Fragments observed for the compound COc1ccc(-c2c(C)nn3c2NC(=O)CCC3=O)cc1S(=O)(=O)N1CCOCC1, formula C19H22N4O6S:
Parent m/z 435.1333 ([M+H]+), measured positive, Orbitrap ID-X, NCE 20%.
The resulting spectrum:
435.1328/100
366.0748/4
302.1135/6
285.1108/5
284.1030/45
256.1079/4
86.0597/9
